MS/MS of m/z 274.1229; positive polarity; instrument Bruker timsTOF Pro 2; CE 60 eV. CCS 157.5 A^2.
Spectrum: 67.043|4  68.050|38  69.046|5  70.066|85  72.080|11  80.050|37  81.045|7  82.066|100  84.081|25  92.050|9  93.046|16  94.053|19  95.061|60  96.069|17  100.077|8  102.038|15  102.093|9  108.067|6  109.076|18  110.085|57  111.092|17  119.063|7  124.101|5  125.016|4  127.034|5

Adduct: [M+H]+
Neutral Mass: 273.1147
Precursor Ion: C11H20N3O3S+
Fragments: 95.061 C5H7N2+, 82.066 C5H8N+, 70.066 C4H8N+
Formula: C11H19N3O3S
Smiles: CC(C)c1nc(S(=O)(=O)N(CCO)C2CC2)c[nH]1
